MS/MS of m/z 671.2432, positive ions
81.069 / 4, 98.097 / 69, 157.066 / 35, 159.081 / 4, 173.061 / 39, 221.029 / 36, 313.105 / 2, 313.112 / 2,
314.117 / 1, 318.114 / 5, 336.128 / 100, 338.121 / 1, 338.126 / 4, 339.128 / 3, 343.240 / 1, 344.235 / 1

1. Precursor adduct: [2M+H]+
2. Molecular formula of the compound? C17H21NO4S
3. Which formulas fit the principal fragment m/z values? 318.114 C17H20NO3S+, 157.066 C11H9O+, 98.097 C6H12N+
4. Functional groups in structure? alcohol; methoxy; sulfonamide; benzene ring
5. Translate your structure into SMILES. COc1ccc(S(=O)(=O)NC2CCCCC2O)c2ccccc12
6. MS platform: Bruker timsTOF Pro 2
7. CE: stepped 20/40/60 eV
8. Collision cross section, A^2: 253.4
